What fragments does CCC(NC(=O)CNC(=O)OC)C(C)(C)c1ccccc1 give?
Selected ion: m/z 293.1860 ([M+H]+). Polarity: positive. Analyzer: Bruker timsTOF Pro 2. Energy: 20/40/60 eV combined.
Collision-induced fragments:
77.0388 9 C6H5+
79.0543 9 C6H7+
88.0394 16 C3H6NO2+
91.0545 15
103.0545 8 C8H7+
105.0701 100 C8H9+
116.0345 16 C4H6NO3+
119.0857 3 C9H11+
133.0610 7 C4H9N2O3+
161.1328 2 C12H17+
293.1856 4 C16H25N2O3+
Collision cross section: 167.9
